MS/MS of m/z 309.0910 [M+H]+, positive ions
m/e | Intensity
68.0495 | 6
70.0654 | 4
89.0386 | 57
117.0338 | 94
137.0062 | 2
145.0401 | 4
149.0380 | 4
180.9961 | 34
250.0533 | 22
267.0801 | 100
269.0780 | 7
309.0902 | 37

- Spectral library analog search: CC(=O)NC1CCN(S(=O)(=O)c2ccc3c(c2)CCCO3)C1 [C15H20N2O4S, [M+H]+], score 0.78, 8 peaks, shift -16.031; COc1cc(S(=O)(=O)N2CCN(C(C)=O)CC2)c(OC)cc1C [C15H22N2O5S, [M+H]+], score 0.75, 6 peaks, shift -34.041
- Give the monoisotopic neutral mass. 308.0831
- Possible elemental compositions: C22H12O2 (0.0 ppm), C14H16N2O4S (+2.1 ppm), C9H17ClN6O2S (+4.9 ppm), C14H19ClF2OS (+7.8 ppm), C13H19F2O2PS (+8.4 ppm); 62 CHNOPSFCl formulas within 10 ppm
- Give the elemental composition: C14H16N2O4S
- Major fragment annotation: 267.0801 C12H15N2O3S+; 250.0533 C12H12NO3S+; 180.9961 C8H5O3S+; 149.0380 C4H9N2O2S+; 117.0338 C8H5O+; 89.0386 C7H5+; 70.0654 C4H8N+; 68.0495 C4H6N+
- Can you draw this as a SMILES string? CC(=O)NC1CCN(S(=O)(=O)c2cccc3ccoc23)C1
- Instrument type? Bruker timsTOF Pro 2
- CE: stepped 20/40/60 eV
- CCS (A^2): 161.3
